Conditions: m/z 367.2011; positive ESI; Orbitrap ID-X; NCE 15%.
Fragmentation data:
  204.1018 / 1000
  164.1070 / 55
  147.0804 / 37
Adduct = [M+H]+
Formula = C22H26N2O3
Smiles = C(C)(NCCc1ccc2c(c1)CCO2)c1ccc2c(c1)OC(CC)C(=O)N2
